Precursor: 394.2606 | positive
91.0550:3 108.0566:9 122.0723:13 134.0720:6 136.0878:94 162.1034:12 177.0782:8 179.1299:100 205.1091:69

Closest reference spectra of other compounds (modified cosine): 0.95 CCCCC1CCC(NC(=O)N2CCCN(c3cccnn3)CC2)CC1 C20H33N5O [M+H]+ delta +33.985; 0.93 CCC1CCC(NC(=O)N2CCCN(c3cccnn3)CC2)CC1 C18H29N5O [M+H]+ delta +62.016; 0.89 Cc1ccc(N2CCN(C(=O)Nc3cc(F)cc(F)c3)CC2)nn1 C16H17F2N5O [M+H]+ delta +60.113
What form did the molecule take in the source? [M+H]+
Possible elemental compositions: C23H31N5O (+1.2 ppm), C17H33F2N5O3 (-4.6 ppm), C20H37F2NO2S (+5.1 ppm); 24 CHNOPSFCl formulas within 10 ppm
What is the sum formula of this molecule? C23H31N5O
Unsaturation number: 11
Please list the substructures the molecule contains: urea, benzene ring
Molecular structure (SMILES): O=C(NCC1(Cc2ccccc2)CCCC1)N1CCCN(c2cccnn2)CC1
Instrument: Bruker timsTOF Pro 2
Energy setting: 40 eV
CCS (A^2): 188.4
